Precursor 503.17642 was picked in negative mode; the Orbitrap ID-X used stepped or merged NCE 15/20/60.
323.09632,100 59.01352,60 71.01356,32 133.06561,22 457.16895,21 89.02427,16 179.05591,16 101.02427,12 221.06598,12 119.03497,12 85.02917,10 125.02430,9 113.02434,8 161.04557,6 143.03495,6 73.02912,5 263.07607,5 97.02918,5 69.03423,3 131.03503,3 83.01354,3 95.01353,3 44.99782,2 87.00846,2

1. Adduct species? [M+HCOO]-
2. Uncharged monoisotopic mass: 458.1788
3. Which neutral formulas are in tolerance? C21H30O11 (-1.3 ppm), C17H27ClN8O5 (-2.3 ppm), C25H31ClN2O2S (-2.7 ppm), C11H30F3N8O4PS (-4.0 ppm), C19H29F3O9 (+4.0 ppm); 119 CHNOPSFCl formulas within 5 ppm
4. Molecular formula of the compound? C21H30O11
5. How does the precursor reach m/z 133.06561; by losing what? C13H22O12
6. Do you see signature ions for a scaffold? 113.02434 = hexuronic-acid or hexose ring fragment; 59.01352 = acetate or sugar cross-ring ion
7. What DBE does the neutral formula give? 7
8. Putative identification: 2-(hydroxymethyl)-6-[[3,4,5-trihydroxy-6-(4-prop-2-enylphenoxy)oxan-2-yl]methoxy]oxane-3,4,5-triol
9. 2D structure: C=CCc1ccc(OC2OC(COC3OC(CO)C(O)C(O)C3O)C(O)C(O)C2O)cc1
